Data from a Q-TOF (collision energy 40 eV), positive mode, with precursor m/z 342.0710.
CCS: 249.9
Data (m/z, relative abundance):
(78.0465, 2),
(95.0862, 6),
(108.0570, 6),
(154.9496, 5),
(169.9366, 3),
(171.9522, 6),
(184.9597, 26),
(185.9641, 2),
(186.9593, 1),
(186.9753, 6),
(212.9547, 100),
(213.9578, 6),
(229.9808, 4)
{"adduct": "[M+H]+", "precursor_ion": "C15H21BrNO3+", "formula": "C15H20BrNO3", "rdbe": "6", "name": "2-bromo-N-{[(1R,2S)-2-hydroxycyclohexyl]methyl}-5-methoxybenzamide", "smiles": "COc1ccc(Br)c(C(=O)NCC2CCCCC2O)c1"}
